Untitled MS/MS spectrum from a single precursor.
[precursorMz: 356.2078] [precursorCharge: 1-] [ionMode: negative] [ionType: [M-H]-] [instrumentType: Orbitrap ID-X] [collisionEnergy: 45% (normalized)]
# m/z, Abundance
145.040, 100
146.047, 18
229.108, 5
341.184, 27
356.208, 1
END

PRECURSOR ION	C19H26N5O2-
FORMULA	C19H27N5O2
SMILES	C(C(=O)N1CCCC1)N1CCN(Cc2nc3ccc(OC)cc3[nH]2)CC1
